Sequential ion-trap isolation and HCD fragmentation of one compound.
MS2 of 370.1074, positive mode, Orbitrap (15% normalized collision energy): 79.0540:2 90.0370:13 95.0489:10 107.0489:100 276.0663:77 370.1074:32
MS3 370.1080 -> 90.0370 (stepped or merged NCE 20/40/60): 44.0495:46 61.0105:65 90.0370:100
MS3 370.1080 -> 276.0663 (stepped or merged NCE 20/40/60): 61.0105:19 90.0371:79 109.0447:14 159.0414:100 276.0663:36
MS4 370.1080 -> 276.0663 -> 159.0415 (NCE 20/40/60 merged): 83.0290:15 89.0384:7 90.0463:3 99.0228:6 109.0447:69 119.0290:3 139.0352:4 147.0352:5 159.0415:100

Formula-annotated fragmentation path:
C18H19F3NO2S+ -(C15H11F3O2)-> C3H8NS+
C18H19F3NO2S+ -(C6H6O)-> C12H13F3NOS+ -(C4H7NOS)-> C8H6F3+
1. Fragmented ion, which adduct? [M+H]+
2. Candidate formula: C18H18F3NO2S
3. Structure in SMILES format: O=C(Cc1ccc(C(F)(F)F)cc1)N1CCSC(c2ccco2)CC1
